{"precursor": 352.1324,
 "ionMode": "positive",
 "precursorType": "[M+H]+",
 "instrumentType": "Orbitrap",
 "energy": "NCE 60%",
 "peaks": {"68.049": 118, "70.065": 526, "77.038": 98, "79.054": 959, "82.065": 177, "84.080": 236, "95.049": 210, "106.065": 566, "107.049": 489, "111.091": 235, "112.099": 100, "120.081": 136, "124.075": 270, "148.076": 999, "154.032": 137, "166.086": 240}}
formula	C16H21N3O4S
smiles	CC(=O)Nc1cc(S(=O)(=O)N2CCN(C3CC3)C(=O)C2)ccc1C
